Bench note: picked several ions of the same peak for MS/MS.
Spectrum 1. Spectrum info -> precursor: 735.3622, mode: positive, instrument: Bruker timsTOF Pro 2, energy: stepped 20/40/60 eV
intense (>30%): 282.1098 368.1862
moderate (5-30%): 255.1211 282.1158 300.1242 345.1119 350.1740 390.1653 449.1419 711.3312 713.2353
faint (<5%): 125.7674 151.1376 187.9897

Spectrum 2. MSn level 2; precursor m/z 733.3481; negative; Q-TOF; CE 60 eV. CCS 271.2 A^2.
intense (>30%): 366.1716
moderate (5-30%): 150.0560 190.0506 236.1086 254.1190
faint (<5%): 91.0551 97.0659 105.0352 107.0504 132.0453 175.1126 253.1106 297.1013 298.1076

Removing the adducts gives 367.1775 from 735.3622 as [2M+H]+; 367.1777 from 733.3481 as [2M-H]-.
Best-fit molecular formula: C22H25NO4. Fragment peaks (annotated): from the [2M-H]- precursor, 366.1716 C22H24NO4-, 254.1190 C16H16NO2-, 236.1086 C16H14NO-, 190.0506 C10H8NO3-, 150.0560 C8H8NO2-. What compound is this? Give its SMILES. O=C(O)c1cccc(CCNC(=O)C(OC2CCCC2)c2ccccc2)c1.
